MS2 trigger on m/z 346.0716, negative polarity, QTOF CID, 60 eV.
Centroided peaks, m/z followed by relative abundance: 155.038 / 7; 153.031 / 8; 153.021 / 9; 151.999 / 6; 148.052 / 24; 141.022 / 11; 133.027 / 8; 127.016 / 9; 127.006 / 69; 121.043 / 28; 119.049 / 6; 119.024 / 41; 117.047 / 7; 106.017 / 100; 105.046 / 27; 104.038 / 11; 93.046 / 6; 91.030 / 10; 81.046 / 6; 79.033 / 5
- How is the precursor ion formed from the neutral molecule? [M-H]-
- Which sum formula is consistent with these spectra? C15H14ClN5O3
- Putative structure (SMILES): N1(C(=O)c2cnc(C(=O)O)cn2)CCN(c2ccc(Cl)cn2)CC1
- Chemical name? 5-[4-(5-chloropyridin-2-yl)piperazine-1-carbonyl]pyrazine-2-carboxylic acid
